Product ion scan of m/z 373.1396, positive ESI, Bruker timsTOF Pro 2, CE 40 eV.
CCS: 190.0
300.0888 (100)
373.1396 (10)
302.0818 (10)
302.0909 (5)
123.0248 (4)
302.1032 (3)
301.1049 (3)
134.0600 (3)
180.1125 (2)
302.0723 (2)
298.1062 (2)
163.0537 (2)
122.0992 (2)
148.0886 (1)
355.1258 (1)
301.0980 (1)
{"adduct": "[M+Na]+", "candidate_formulas": "C15H24F6S (+0.3 ppm), C17H23ClN4O2 (-1.6 ppm), C12H23ClF4N4O (+2.1 ppm), C10H20ClFN10O (+2.8 ppm), C14H23F5O4 (-3.6 ppm); 71 CHNOPSFCl formulas within 10 ppm", "formula": "C17H23ClN4O2", "fragments": "302.1032 C14H18ClN3NaO+; 302.0818 C16H15ClN2O2+; 300.0888 C16H15ClN3O+", "smiles": "CNC(=O)CC1(O)CCCN(Cc2nc3ccc(Cl)cc3n2C)C1"}
